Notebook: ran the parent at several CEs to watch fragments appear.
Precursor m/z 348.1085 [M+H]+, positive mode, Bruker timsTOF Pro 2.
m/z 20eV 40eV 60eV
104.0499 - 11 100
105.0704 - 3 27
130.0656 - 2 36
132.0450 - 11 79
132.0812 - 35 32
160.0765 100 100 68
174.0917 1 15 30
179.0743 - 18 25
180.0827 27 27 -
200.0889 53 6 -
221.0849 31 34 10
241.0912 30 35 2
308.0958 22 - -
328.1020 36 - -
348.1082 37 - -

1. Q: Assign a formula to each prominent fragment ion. 328.1020 C15H19FNO4S+, 308.0958 C15H18NO4S+, 200.0889 C10H12F2NO+, 174.0917 C11H12NO+, 132.0812 C9H10N+, 130.0656 C9H8N+, 105.0704 C8H9+
2. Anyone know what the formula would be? C15H19F2NO4S
3. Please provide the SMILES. CC(C)S(=O)(=O)CC(=O)N1CCCc2cccc(OC(F)F)c21
